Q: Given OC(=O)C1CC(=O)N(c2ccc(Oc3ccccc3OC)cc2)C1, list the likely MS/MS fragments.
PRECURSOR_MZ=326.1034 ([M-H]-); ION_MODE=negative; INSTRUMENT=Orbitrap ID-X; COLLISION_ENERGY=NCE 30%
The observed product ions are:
55.019/3[C3H3O-] 67.019/3[C4H3O-] 99.009/100[C4H3O3-] 214.087/3[C13H12NO2-] 282.114/92[C17H16NO3-] 296.093/12[C17H14NO4-] 326.104/19[C18H16NO5-]
